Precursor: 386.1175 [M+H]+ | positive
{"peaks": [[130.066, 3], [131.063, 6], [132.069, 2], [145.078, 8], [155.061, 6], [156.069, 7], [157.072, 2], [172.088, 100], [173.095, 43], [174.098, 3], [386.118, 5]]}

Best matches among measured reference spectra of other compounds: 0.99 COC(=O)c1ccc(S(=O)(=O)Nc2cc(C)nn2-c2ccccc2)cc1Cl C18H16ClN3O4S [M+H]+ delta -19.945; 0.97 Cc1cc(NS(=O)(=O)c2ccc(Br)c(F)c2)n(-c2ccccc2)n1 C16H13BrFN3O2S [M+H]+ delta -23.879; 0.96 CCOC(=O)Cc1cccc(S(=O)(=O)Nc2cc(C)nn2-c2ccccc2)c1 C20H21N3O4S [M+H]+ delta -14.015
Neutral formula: C19H19N3O4S
Major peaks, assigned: 172.088 C10H10N3+, 155.061 C10H7N2+, 145.078 C9H9N2+
Structure, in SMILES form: COC(=O)Cc1ccc(S(=O)(=O)Nc2cc(C)nn2-c2ccccc2)cc1
MS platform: Bruker timsTOF Pro 2
Energy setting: 40 eV
Collision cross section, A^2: 187.7
